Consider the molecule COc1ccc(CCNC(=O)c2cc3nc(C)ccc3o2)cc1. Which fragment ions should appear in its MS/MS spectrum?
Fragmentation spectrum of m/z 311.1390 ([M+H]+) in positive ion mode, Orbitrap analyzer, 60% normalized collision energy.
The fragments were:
Peak m/z  rel. int.
-------------------
77.0384   2
79.0540   24
93.0571   8
95.0490   5
103.0541  4
104.0493  10
105.0572  14
105.0697  10
106.0650  16
120.0568  14
124.0756  9
133.0521  100
134.0599  66
135.0803  6
136.0393  2
147.0677  9
160.0393  12
177.0659  9
